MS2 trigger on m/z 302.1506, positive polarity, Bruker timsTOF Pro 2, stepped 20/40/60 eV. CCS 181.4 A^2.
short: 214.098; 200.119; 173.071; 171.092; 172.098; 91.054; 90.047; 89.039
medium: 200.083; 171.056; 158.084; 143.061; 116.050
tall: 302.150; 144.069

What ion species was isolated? [M+H]+. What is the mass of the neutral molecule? 301.1426. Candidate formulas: C9H19N9OS (0.0 ppm), C16H19N3O3 (+2.3 ppm), C8H23N5O5S (+4.4 ppm), C11H20ClN7O (+5.1 ppm), C10H24ClN3O5 (+9.5 ppm); 30 CHNOPSFCl formulas within 10 ppm. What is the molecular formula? C16H19N3O3. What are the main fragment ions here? 200.083 C11H10N3O+, 171.056 C10H7N2O+, 144.069 C9H8N2+, 143.061 C9H7N2+, 116.050 C8H6N+. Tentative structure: COCC1CN(C(=O)c2ccc(-n3ccnc3)cc2)CCO1. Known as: 4-[4-(1H-imidazol-1-yl)benzoyl]-2-(methoxymethyl)morpholine.
